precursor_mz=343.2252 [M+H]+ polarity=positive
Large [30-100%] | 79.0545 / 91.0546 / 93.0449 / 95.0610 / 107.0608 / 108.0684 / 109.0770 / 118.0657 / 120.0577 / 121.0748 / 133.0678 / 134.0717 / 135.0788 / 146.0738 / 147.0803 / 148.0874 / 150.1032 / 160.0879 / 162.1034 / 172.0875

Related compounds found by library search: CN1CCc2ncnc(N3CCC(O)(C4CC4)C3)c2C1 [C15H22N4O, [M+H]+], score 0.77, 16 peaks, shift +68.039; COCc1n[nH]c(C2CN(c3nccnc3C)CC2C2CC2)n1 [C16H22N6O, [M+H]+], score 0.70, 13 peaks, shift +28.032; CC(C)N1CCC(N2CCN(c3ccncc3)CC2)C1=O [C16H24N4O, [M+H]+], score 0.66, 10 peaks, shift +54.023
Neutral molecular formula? C18H26N6O
Fragment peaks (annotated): 146.0738 C8H8N3+, 134.0717 C7H8N3+, 121.0748 C7H9N2+
Give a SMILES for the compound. COCc1n[nH]c(C2CN(c3nccnc3C(C)C)CC2C2CC2)n1
Instrument: Bruker timsTOF Pro 2
CE: 60 eV
CCS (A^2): 186.3
